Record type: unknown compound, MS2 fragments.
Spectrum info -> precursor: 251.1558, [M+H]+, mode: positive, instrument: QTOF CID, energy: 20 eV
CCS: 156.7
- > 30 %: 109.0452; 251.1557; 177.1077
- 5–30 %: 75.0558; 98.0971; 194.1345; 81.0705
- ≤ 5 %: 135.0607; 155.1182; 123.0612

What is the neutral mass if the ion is [M+H]+? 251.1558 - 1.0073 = 250.1485 Da.
10 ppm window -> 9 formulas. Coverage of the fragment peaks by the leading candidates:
C16H23Cl -1.2 ppm, 0%
C14H19FN2O +1.5 ppm, 87%
C11H20F2N2O2 -3.0 ppm, 14%
C7H16F2N8 +7.7 ppm, 23%
C9H22N4O2S +8.7 ppm, 18%
The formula C14H19FN2O best accounts for the observed fragments, at +1.5 ppm and RDBE 6.
Fragment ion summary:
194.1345 C12H17FN+, loss of C2H3NO
177.1077 C12H14F+, loss of C2H6N2O
135.0607 C9H8F+, loss of C5H12N2O
109.0452 C7H6F+, loss of C7H14N2O; fluorobenzyl
98.0971 C6H12N+, loss of C8H8FNO
81.0705 C6H9+, loss of C8H11FN2O
75.0558 C2H7N2O+, loss of C12H13F
Product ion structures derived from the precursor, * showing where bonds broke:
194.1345 *NCC1(c2ccc(F)cc2)CCCC1
177.1077 *CC1(c2ccc(F)cc2)CCCC1
98.0971 *NCC1(*)CCCC1
81.0705 *CC1(*)CCCC1
The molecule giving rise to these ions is CNC(=O)NCC1(c2ccc(F)cc2)CCCC1 (C14H19FN2O).
